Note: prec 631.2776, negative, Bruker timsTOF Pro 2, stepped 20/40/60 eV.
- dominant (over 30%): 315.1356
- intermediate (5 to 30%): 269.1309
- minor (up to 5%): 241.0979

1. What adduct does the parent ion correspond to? [2M-H]-
2. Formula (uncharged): C17H20N2O4
3. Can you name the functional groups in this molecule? carboxylic acid, amide, alcohol, benzene ring, indole, piperidine
4. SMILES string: CCn1cc(C(=O)N2CCCC(O)(C(=O)O)C2)c2ccccc21
